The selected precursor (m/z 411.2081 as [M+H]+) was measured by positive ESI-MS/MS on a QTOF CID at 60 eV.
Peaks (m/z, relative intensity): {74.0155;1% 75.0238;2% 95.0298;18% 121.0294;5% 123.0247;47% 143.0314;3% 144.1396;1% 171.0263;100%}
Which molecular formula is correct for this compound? C21H28F2N2O4
Compound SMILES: O=C(C1CCCN1C(=O)c1ccccc1OC(F)F)N1CCC(CCCO)CC1
